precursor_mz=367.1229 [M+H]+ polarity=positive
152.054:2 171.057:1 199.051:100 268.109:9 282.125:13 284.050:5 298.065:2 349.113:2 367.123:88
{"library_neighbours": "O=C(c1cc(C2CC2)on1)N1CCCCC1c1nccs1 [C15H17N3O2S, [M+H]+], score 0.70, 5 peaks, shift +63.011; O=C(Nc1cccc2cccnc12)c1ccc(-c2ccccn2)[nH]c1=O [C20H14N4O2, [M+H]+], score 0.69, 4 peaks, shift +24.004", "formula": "C19H18N4O2S", "groups": "amide, benzene ring, piperidine, thiazole", "smiles": "O=C(c1cccc(Oc2cnccn2)c1)N1CCCCC1c1nccs1", "name": "2-{3-[2-(1,3-thiazol-2-yl)piperidine-1-carbonyl]phenoxy}pyrazine", "instrument": "Bruker timsTOF Pro 2", "collision_energy": "20 eV", "ccs": "188.2"}
